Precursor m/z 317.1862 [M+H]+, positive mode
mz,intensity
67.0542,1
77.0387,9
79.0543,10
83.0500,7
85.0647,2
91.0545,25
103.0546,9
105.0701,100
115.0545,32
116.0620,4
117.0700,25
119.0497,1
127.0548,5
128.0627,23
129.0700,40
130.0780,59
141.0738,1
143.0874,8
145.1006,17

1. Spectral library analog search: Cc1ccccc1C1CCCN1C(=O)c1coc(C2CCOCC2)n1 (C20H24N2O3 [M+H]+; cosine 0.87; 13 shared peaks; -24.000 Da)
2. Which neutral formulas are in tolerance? C18H24N2O3 (+0.7 ppm), C8H22F2N8O3 (+2.0 ppm), C12H25N6O2P (+4.0 ppm), C16H29O4P (-4.5 ppm); 25 CHNOPSFCl formulas within 10 ppm
3. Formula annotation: C18H24N2O3
4. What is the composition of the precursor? C18H25N2O3+
5. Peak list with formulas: 145.1006 C11H13+; 130.0780 C10H10+; 129.0700 C10H9+; 128.0627 C10H8+; 117.0700 C9H9+; 115.0545 C9H7+; 105.0701 C8H9+; 91.0545 C7H7+
6. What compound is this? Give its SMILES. c1cc(C2CCCN2C(=O)C(=O)NCC2CCOC2)ccc1C
7. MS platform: Bruker timsTOF Pro 2
8. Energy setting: 60 eV
9. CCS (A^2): 171.6
